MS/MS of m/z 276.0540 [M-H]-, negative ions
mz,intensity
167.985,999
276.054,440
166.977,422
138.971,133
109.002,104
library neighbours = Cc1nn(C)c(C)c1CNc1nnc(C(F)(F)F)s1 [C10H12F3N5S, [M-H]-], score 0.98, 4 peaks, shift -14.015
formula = C9H10F3N5S
groups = pyrazole, trifluoromethyl
smiles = Cc1c(CNc2nnc(C(F)(F)F)s2)cnn1C
name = N-[(1,5-dimethyl-1H-pyrazol-4-yl)methyl]-5-(trifluoromethyl)-1,3,4-thiadiazol-2-amine
instrument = Bruker timsTOF Pro 2
collision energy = 20 eV
ccs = 157.6
